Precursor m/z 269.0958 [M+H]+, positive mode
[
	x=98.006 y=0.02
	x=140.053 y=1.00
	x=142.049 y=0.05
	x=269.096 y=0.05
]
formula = C12H16N2O3S
fragments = 140.053 C7H10NS+
smiles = CCC(C)(NC(=O)C1CC1C(=O)O)c1nccs1
instrument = Bruker timsTOF Pro 2
collision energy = 20 eV
ccs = 162.2
